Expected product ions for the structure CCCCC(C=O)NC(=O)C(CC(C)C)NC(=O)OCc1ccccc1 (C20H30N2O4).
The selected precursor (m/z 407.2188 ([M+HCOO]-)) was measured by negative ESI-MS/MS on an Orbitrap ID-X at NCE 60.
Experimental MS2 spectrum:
+++ [above 30% of base peak]: [41.9981 [CNO-]]
++ [5-30%]: [44.9978 [CHO2-]]
+ [below 5%]: [82.0659 [C5H8N-], 97.0039, 99.0810 [C6H11O-], 140.0713 [C7H10NO2-], 196.0848 [C9H12N2O3-]]
